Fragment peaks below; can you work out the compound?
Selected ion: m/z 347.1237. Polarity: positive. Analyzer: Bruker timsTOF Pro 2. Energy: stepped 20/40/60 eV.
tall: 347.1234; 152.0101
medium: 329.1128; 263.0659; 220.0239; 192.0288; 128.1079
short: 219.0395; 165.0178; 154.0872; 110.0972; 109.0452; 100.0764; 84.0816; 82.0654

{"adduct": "[M+H]+", "formula": "C18H19FN2O2S", "smiles": "O=C(Cc1nc(-c2ccc(F)cc2)cs1)N1CCOC2(CCC2)C1", "name": "2-[4-(4-fluorophenyl)-1,3-thiazol-2-yl]-1-{5-oxa-8-azaspiro[3.5]nonan-8-yl}ethan-1-one"}
